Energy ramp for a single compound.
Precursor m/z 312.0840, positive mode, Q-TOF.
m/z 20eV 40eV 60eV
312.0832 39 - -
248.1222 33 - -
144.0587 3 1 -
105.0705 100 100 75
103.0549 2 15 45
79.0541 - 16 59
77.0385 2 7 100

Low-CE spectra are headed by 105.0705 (C8H9+); high-CE spectra are headed by 77.0385 (C6H5+).
1. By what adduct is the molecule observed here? [M+H]+
2. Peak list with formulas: 105.0705 C8H9+; 103.0549 C8H7+; 79.0541 C6H7+; 77.0385 C6H5+
3. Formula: C13H17N3O2S2
4. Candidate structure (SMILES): CC(C)c1nnc(NS(=O)(=O)CCc2ccccc2)s1
5. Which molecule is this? 2-phenyl-N-[5-(propan-2-yl)-1,3,4-thiadiazol-2-yl]ethane-1-sulfonamide
